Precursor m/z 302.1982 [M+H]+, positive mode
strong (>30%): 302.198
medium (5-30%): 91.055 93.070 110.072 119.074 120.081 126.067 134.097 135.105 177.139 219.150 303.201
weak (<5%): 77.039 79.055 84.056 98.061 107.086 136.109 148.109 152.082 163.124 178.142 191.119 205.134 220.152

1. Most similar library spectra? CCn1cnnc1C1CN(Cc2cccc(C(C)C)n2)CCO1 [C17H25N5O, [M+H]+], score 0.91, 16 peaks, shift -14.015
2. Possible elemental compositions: C8H25ClFN9 (+1.2 ppm), C16H23N5O (+2.2 ppm), C11H23F4N5 (+6.5 ppm); 10 CHNOPSFCl formulas within 10 ppm
3. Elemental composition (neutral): C16H23N5O
4. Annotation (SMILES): C(C)(C)c1cccc(CN2CCOC(c3nncn3C)C2)n1
5. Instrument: Bruker timsTOF Pro 2
6. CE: stepped 20/40/60 eV
7. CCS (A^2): 167.1
